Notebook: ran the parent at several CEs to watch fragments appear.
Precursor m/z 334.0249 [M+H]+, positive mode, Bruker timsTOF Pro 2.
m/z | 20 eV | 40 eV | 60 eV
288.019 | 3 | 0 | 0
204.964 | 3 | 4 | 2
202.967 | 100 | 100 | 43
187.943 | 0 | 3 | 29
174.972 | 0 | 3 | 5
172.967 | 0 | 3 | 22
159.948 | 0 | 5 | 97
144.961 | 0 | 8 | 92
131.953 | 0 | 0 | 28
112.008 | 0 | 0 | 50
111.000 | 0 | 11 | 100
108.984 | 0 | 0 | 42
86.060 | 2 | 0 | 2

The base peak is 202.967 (C8H5Cl2O2+) when the collision energy is low and 111.000 (C6H4Cl+) when it is high.
Fragments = 202.967 C8H5Cl2O2+; 187.943 C7H2Cl2O2+; 159.948 C6H2Cl2O+; 144.961 C6H3Cl2+; 131.953 C5H2Cl2+; 112.008 C6H5Cl+; 111.000 C6H4Cl+; 108.984 C6H2Cl+
Formula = C13H13Cl2NO5
Smiles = COc1c(Cl)cc(C(=O)N2CCOCC2C(=O)O)cc1Cl
